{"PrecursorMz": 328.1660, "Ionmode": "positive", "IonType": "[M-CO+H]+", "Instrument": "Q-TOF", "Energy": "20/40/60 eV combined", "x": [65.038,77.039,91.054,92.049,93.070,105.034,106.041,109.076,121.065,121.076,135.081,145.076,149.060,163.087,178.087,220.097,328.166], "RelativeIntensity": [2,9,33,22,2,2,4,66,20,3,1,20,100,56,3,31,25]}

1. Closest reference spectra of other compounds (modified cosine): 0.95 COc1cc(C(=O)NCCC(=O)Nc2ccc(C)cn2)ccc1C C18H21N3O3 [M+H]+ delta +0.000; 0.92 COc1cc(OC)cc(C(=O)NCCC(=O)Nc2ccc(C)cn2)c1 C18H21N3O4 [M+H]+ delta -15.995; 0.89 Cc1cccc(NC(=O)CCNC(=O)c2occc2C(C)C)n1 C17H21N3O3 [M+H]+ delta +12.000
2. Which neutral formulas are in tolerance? C19H21N3O4 (+1.2 ppm), C11H22F5N3O4 (+1.7 ppm), C22H20F3N (-3.2 ppm); 60 CHNOPSFCl formulas within 10 ppm
3. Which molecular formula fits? C19H21N3O4
4. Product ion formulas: 163.087 C9H11N2O+; 149.060 C9H9O2+; 145.076 C9H9N2+; 121.065 C8H9O+; 92.049 C6H6N+; 91.054 C7H7+; 77.039 C6H5+
5. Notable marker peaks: 77.039 = phenyl
6. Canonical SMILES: C#CC(NC(=O)Cc1nnc(-c2ccccc2OC)o1)C1CCOCC1
